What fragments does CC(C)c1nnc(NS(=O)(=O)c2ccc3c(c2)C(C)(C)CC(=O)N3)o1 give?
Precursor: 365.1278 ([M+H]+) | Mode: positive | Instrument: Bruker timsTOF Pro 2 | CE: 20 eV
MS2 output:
TALL, 30-100%: m/z 238.054 [C11H12NO3S+] / 365.128 [C16H21N4O4S+]
MEDIUM, 5-30%: m/z 174.091 [C11H12NO+] / 190.087
SHORT, 0-5%: m/z 202.098
CCS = 192.4
